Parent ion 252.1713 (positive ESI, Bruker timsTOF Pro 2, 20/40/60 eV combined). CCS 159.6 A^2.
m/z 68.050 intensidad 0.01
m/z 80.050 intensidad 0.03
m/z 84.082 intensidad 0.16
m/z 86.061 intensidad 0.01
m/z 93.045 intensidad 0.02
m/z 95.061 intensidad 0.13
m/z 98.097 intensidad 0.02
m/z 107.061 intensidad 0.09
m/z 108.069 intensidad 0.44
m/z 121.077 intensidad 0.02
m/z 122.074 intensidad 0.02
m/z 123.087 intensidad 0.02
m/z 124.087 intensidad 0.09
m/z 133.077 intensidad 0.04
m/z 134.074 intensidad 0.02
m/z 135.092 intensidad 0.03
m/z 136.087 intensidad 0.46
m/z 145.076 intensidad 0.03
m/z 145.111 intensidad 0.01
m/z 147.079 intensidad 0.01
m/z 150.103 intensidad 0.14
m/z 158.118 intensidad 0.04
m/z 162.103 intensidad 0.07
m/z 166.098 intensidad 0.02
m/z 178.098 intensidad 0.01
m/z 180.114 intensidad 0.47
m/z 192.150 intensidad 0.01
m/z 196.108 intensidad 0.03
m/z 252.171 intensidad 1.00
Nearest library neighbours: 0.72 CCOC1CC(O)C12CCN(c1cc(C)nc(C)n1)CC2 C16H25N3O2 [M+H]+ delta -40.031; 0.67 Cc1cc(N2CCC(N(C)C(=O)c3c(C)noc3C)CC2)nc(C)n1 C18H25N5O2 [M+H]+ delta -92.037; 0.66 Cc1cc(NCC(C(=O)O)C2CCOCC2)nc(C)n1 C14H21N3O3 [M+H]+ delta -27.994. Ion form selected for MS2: [M+H]+. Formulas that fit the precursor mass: C10H22FN3O3 (-2.0 ppm), C13H21N3O2 (+2.6 ppm), C8H22ClN7 (+6.0 ppm); 5 CHNOPSFCl formulas within 10 ppm. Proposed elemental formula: C13H21N3O2. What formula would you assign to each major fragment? 180.114 C9H14N3O+, 150.103 C8H12N3+, 136.087 C7H10N3+, 108.069 C6H8N2+, 84.082 C5H10N+. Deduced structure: Cc1ccnc(CN2CC(CO)OC(C)(C)C2)n1. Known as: {6,6-dimethyl-4-[(4-methylpyrimidin-2-yl)methyl]morpholin-2-yl}methanol.
